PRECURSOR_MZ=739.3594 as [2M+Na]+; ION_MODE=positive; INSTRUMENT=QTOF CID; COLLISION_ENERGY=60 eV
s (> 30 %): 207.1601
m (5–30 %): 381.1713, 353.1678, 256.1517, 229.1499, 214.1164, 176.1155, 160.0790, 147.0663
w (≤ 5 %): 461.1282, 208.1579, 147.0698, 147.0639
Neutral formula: C14H21F3N8. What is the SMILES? CC(C)c1nc(C2CCCCN2Cc2nnnn2CC(F)(F)F)n[nH]1.
